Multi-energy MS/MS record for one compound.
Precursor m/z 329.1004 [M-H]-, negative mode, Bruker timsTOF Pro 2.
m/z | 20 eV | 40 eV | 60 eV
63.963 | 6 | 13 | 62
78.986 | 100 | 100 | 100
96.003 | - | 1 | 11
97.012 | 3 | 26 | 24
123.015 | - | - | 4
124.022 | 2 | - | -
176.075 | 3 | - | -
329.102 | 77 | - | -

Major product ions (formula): 97.012 C5H5S-; 96.003 C5H4S-; 78.986 CH3O2S-; 63.963 O2S-
Provide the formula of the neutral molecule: C14H22N2O3S2
Write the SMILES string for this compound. Cc1ccsc1CNC(=O)N1CCCC(S(C)(=O)=O)CC1
